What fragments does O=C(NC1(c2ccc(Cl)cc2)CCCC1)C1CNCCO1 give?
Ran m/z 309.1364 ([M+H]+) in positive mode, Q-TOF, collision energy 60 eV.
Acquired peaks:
# Intense (> 30 %)
125.016 [C7H6Cl+]
# Moderate (5–30 %)
86.061 [C4H8NO+]
# Faint (≤ 5 %)
89.040 [C7H5+] 99.001
